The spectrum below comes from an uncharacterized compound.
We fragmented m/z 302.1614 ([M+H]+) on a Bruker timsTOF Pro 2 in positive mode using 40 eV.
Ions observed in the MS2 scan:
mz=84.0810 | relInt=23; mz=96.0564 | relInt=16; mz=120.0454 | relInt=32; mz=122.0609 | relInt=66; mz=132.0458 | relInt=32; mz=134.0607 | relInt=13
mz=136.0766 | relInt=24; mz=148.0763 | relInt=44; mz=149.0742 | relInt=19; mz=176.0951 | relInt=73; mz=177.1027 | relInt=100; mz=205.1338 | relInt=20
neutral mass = 301.1539
precursor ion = C15H20N5O2+
fragments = 177.1027 C10H13N2O+, 176.0951 C8H10N5+, 148.0763 C9H10NO+, 136.0766 C8H10NO+, 132.0458 C8H6NO+, 122.0609 C7H8NO+, 120.0454 C7H6NO+, 84.0810 C5H10N+
formula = C15H19N5O2
rdbe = 9
groups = amide, phenol, aniline nitrogen, benzene ring, piperazine
smiles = C1CN(c2ccccc2O)CCN1C(=O)C(C)n1cncn1
